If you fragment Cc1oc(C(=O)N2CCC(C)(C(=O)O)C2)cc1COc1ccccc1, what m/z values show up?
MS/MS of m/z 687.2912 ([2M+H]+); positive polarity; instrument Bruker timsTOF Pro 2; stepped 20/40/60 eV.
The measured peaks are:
204.1021 2
215.0709 31
250.1087 10
298.1431 5
344.1497 100
CCS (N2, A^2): 256.8
